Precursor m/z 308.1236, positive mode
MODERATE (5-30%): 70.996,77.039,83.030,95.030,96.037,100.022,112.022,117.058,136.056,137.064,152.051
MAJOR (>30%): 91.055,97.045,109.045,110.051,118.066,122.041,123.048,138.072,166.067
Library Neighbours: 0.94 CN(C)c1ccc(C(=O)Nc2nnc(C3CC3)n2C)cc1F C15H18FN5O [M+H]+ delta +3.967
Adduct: [M+H]+
Candidate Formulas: C14H17N3O5 (-1.6 ppm), C15H18FN3OS (+2.8 ppm), C14H20ClF2NO2 (+4.1 ppm), C9H20F3N3O3S (-4.6 ppm), C17H19ClFNO (+7.8 ppm); 37 CHNOPSFCl formulas within 10 ppm
Formula: C15H18FN3OS
Smiles: c1cc(N(C)C)c(F)cc1C(=O)N(C)Cc1cnc(C)s1
Instrument: Bruker timsTOF Pro 2
Collision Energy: 60 eV
Ccs: 178.0
